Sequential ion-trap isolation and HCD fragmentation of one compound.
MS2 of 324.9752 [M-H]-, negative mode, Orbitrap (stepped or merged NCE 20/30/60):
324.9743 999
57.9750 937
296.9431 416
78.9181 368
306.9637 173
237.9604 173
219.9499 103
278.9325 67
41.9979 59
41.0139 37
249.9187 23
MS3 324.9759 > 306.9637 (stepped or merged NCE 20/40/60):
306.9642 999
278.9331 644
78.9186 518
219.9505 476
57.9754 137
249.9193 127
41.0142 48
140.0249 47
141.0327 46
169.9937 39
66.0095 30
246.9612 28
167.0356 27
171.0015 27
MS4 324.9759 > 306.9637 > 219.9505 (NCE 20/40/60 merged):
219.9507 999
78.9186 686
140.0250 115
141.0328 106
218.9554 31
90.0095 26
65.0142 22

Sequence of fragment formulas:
C11H10BrN4OS- -(H2O)-> C11H8BrN4S- -(C3H5NS)-> C8H3BrN3-
Question: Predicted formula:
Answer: C11H11BrN4OS
Question: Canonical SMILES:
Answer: CCSc1nc(=O)c(-c2cc(Br)ccc2N)n[nH]1
